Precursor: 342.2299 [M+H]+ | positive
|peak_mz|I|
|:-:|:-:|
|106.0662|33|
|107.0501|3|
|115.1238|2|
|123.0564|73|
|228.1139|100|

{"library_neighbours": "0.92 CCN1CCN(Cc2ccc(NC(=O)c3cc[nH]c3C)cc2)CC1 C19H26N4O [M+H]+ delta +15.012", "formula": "C19H27N5O", "precursor_ion": "C19H28N5O+", "smiles": "CCc1cc(C(=O)Nc2ccc(CN3CCN(CC)CC3)cc2)[nH]n1", "name": "3-ethyl-N-{4-[(4-ethylpiperazin-1-yl)methyl]phenyl}-1H-pyrazole-5-carboxamide", "instrument": "Bruker timsTOF Pro 2", "collision_energy": "20/40/60 eV combined", "ccs": "197.8"}
